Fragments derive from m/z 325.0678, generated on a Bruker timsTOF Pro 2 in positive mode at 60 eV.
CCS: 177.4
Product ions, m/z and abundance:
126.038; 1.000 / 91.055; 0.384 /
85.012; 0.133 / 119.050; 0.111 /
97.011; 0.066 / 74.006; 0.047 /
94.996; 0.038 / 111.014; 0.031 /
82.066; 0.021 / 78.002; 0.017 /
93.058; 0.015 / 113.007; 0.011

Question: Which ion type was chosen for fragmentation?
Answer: [M+H]+
Question: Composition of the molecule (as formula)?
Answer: C14H16N2O3S2
Question: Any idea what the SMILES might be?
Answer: CNS(=O)(=O)c1ccc(CNC(=O)c2ccccc2C)s1
